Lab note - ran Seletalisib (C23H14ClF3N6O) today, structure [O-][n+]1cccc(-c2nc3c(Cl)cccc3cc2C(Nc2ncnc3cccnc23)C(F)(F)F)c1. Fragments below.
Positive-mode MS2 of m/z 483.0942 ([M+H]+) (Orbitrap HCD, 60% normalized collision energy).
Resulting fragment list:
LARGE:
147.0662 [C7H7N4+] / 266.0480 [C15H9ClN3+] / 269.0277
MEDIUM:
121.0392 / 130.0396 [C7H4N3+] / 251.0371 [C15H8ClN2+] / 277.0406 / 300.0266 / 319.0245 [C16H7ClF3N2+] / 320.0325 / 395.0800 [C22H12ClN6+] / 406.0737
